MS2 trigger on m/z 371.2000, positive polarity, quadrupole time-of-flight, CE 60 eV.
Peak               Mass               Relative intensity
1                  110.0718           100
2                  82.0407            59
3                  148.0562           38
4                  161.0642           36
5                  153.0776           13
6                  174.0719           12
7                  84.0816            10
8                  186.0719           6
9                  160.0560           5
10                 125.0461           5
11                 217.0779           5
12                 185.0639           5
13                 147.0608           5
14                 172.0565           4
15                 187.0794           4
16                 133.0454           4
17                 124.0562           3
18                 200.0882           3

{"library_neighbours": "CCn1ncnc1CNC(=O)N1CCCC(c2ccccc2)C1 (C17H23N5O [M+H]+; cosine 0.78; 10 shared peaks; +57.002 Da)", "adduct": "[M+H]+", "neutral_mass": "370.1917", "formula": "C19H23FN6O", "precursor_ion": "C19H24FN6O+", "rdbe": "11", "groups": "urea; benzene ring; indole; piperidine; aryl fluoride", "smiles": "CCn1ncnc1CNC(=O)N1CCC(c2c[nH]c3ccc(F)cc23)CC1"}
